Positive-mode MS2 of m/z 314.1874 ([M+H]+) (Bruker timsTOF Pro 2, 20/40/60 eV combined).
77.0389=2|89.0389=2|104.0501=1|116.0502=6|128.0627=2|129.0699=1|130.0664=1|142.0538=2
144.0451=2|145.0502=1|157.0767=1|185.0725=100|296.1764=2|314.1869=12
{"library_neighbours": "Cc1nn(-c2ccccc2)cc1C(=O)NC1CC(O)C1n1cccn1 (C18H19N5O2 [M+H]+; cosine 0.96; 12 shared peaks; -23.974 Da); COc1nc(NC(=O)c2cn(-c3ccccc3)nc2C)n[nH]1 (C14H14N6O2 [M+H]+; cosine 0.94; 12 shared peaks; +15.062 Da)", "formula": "C18H23N3O2", "fragments": "185.0725 C11H9N2O+", "smiles": "Cc1nn(-c2ccccc2)cc1C(=O)NCC1CCC(C)(C)O1"}
